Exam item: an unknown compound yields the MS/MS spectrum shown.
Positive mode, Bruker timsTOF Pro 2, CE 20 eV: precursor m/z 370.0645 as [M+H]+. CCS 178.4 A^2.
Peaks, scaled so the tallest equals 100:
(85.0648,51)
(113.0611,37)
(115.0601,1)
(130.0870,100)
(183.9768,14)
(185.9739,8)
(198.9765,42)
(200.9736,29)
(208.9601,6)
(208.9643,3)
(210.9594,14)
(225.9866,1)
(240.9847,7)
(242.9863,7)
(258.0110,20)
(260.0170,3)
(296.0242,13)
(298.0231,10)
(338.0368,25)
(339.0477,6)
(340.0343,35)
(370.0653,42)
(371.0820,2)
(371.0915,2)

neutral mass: 369.0576
precursor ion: C16H21BrNO4+
fragments: 198.9765 C8H8BrO+, 130.0870 C6H12NO2+, 85.0648 C5H9O+
formula: C16H20BrNO4
rdbe: 7
groups: ester, amide, methoxy, benzene ring, aryl bromide
smiles: COC(=O)CC(NC(=O)C1CCOCC1)c1cccc(Br)c1
name: methyl 3-(3-bromophenyl)-3-[(oxan-4-yl)formamido]propanoate
